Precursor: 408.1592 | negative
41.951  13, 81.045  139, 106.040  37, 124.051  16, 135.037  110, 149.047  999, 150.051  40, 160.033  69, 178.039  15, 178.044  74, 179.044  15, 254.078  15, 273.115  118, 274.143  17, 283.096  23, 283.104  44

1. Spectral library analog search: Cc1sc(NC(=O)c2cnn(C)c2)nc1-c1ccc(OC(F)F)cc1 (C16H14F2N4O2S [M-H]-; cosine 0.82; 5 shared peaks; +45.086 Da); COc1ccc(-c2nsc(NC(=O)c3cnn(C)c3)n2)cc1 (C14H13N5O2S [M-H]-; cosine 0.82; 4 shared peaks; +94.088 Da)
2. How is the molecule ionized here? [M-H]-
3. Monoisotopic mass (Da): 409.1663
4. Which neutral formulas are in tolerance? C20H20FN7O2 (+0.6 ppm), C22H24ClN5O (-1.1 ppm), C19H24F5NO3 (-2.8 ppm), C11H26ClF2N7O5 (+3.1 ppm), C14H28ClF4N5S (-6.2 ppm); 125 CHNOPSFCl formulas within 10 ppm
5. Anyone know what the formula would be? C20H20FN7O2
6. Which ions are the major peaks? 149.047 C6H5N4O-; 135.037 C7H4FN2-; 81.045 C4H5N2-
7. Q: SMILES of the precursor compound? c1nn(C)cc1-c1nc(C2CCCCCN2C(=O)c2cc(F)cc3[nH]cnc23)no1
8. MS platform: Bruker timsTOF Pro 2
9. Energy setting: 40 eV
10. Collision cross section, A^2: 212.7
